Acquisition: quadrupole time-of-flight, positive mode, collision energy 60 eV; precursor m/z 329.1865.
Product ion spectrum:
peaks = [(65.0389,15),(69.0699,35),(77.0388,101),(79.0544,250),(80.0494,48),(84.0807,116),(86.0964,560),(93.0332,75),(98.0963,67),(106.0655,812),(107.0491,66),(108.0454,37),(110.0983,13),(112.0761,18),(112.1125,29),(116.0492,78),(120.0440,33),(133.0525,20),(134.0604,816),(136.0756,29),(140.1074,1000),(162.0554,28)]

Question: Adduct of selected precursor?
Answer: [M+H]+
Question: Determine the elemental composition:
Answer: C19H24N2O3
Question: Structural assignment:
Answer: O=C(C1CN(C(=O)C2CCC2)c2ccccc2O1)N1CCCCC1
